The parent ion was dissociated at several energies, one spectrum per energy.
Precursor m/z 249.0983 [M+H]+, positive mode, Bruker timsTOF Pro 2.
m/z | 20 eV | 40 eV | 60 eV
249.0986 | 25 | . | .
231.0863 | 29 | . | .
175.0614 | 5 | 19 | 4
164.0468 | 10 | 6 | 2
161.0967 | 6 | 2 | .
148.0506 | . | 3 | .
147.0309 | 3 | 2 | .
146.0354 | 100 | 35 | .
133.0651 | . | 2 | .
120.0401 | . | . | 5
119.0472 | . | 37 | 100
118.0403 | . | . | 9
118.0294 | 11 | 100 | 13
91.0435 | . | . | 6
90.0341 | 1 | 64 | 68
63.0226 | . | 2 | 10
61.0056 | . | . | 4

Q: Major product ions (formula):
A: 231.0863 C11H11N4O2+; 175.0614 C8H7N4O+; 146.0354 C7H4N3O+
Q: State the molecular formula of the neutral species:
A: C11H12N4O3
Q: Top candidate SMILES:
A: CC(CNC(=O)c1ccc2[nH]nnc2c1)C(=O)O
